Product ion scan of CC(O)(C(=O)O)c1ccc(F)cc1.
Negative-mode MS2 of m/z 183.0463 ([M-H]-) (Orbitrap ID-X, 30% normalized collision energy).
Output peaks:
(41.003 : 0.036) <C2HO->
(95.030 : 0.066) <C6H4F->
(137.040 : 1.000) <C8H6FO->
(139.056 : 0.313) <C8H8FO->
